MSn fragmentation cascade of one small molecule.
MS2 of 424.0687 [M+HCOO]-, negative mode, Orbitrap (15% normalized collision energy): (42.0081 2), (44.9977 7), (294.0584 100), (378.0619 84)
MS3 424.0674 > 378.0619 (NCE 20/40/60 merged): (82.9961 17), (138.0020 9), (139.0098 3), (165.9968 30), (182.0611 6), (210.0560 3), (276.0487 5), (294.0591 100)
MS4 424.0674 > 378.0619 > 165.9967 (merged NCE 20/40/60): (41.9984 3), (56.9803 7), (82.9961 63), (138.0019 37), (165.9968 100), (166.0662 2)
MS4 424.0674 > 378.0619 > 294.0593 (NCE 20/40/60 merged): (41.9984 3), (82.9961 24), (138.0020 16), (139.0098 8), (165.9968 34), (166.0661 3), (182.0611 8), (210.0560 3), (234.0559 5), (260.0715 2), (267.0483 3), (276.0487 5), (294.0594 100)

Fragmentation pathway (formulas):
C22H18NO4S2- -(CH2O2)-> C21H16NO2S2- -(C14H12S)-> C7H4NO2S-
C22H18NO4S2- -(CH2O2)-> C21H16NO2S2- -(C4H4S)-> C17H12NO2S-
FORMULA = C21H17NO2S2
SMILES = c1ccc(C(=O)NCC(O)(c2ccsc2)c2cccs2)c2ccccc12
